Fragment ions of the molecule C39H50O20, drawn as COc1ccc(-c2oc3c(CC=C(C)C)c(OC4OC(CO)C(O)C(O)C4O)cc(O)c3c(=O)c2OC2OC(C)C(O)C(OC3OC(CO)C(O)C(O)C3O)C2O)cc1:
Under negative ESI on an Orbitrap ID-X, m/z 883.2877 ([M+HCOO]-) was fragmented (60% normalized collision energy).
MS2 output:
- 30-100%: 352.094 367.118
- 5-30%: 281.044 296.031 297.039 309.039 323.092 351.086
- 0-5%: 217.049 255.029 267.029 268.037 308.032 311.055 323.054 366.110
